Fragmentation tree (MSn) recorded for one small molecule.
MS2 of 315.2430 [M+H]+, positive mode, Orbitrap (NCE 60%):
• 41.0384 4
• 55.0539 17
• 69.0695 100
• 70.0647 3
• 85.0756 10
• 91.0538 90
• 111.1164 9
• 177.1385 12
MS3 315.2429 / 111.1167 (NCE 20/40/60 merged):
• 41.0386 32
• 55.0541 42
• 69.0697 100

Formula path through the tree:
C20H31N2O+, minus C12H16N2O gives C8H15+
formula: C20H30N2O
smiles: CCC1CCC(C(=O)N2CCN(Cc3ccccc3)CC2)CC1
